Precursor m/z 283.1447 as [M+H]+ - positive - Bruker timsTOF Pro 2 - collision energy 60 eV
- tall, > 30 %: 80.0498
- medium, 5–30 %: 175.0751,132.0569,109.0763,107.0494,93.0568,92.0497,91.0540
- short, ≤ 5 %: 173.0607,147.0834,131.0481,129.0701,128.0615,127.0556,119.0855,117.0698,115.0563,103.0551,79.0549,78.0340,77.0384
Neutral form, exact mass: 282.1368
Molecular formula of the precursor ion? C17H19N2O2+
Assign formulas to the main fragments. 175.0751 C11H11O2+, 132.0569 C9H8O+, 109.0763 C6H9N2+, 107.0494 C7H7O+, 93.0568 C6H7N+, 92.0497 C6H6N+, 91.0540 C7H7+, 80.0498 C5H6N+
Ion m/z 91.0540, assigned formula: C7H7+
What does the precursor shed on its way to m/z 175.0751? C6H8N2
Which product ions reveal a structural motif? 91.0540 = benzyl/tropylium
Anyone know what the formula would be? C17H18N2O2
Ring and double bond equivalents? 10
Identify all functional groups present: amide, phenol, benzene ring, pyridine
Proper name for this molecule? 1-hydroxy-N-[(pyridin-4-yl)methyl]-5,6,7,8-tetrahydronaphthalene-2-carboxamide
Proposed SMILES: O=C(NCc1ccncc1)c1ccc2c(c1O)CCCC2
